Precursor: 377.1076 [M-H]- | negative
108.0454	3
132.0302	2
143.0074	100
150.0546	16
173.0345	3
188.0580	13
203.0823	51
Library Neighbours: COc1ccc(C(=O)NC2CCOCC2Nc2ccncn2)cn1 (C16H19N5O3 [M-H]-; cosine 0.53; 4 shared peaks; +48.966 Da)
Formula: C19H20ClFN2O3
Fragments: 203.0823 C11H11N2O2-, 188.0580 C10H8N2O2-, 143.0074 C7H5ClF-
Rdbe: 10
Smiles: Cn1cc(C(=O)NC2(Cc3ccc(F)cc3Cl)CCOCC2)ccc1=O
Instrument: Bruker timsTOF Pro 2
Collision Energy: 40 eV
Ccs: 187.5
